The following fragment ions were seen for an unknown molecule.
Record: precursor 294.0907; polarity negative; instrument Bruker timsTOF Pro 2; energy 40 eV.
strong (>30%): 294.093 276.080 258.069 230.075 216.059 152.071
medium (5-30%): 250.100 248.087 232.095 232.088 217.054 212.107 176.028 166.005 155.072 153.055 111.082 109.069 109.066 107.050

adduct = [M-H]-
neutral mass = 295.0975
precursor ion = C15H17ClNO3-
fragments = 276.080 C15H15ClNO2-, 258.069 C15H13ClNO-, 230.075 C14H13ClN-, 216.059 C13H11ClN-, 152.071 C8H10NO2-
neutral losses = H2O (water) to 276.080, H4O2 (two waters) to 258.069
formula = C15H18ClNO3
rdbe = 7
groups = carboxylic acid, amide, benzene ring, aryl chloride
smiles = O=C(O)C1CCCC(C(=O)NCc2ccccc2Cl)C1
